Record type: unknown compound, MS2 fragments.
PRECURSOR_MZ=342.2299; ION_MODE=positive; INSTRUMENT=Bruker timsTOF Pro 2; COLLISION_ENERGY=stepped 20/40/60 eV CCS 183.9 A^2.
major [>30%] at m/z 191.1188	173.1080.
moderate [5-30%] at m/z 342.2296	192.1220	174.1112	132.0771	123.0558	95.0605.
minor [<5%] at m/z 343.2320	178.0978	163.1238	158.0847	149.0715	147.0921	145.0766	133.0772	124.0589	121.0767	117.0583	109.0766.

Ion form [M+H]+; neutral M computed as 342.2299 - 1.0073 = 341.2226.
Candidate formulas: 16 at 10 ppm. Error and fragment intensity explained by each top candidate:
C16H28FN5O2 -0.2 ppm, 73%
C17H32N3O2P -1.7 ppm, 70%
C19H27N5O +3.1 ppm, 86%
Final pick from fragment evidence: C19H27N5O, at +3.1 ppm, RDBE 9.
Working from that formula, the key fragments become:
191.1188 C11H15N2O+, loss of C8H13N3
173.1080 C11H13N2+, loss of C8H15N3O
163.1238 C10H15N2+, loss of C9H13N3O
145.0766 C9H9N2+, loss of C10H19N3O
133.0772 C8H9N2+, loss of C11H19N3O
123.0558 C6H7N2O+, loss of C13H21N3
95.0605 C5H7N2+, loss of C14H21N3O
Each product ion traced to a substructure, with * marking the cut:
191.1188 *C(=O)c1cn(C)nc1C1CCCCC1
163.1238 *c1cn(C)nc1C1CCCCC1
145.0766 *c1cn(*)nc1C1CCCCC1
133.0772 *CCCC(C*)n1cccn1
The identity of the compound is c1ccn(C2CCCN(C(=O)c3cn(C)nc3C3CCCCC3)C2)n1, formula C19H27N5O.
